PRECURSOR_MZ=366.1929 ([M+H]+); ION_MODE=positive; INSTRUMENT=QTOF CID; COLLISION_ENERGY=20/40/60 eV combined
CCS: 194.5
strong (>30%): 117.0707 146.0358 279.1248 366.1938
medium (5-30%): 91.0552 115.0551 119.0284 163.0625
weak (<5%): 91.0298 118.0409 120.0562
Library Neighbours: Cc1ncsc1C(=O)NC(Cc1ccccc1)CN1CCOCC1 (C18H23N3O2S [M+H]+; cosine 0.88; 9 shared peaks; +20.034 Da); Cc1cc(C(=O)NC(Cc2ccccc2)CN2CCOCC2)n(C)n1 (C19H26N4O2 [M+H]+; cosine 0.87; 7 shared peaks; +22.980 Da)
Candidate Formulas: C20H23N5O2 (+1.2 ppm), C17H24FN5O3 (-1.9 ppm), C14H27F4NO5 (+8.5 ppm); 42 CHNOPSFCl formulas within 10 ppm
Formula: C20H23N5O2
Precursor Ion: C20H24N5O2+
Fragments: 279.1248 C16H15N4O+, 163.0625 C7H7N4O+, 146.0358 C7H4N3O+, 117.0707 C9H9+, 115.0551 C9H7+, 91.0552 C7H7+
Smiles: O=C(NC(Cc1ccccc1)CN1CCOCC1)c1ccc2nncn2c1
Name: N-[1-(morpholin-4-yl)-3-phenylpropan-2-yl]-[1,2,4]triazolo[4,3-a]pyridine-6-carboxamide
